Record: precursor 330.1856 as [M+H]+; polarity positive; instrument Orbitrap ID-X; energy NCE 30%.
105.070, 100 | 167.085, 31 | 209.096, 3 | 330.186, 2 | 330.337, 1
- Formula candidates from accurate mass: C15H25ClFN5 (+0.2 ppm), C23H23NO (+1.1 ppm), C10H22F3N7O2 (-1.2 ppm), C11H27N3O8 (-4.5 ppm); 15 CHNOPSFCl formulas within 5 ppm
- What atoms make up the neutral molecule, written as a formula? C23H23NO
- Please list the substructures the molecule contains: amide; benzene ring
- Give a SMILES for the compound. Cc1ccc(CNC(=O)CC(c2ccccc2)c2ccccc2)cc1
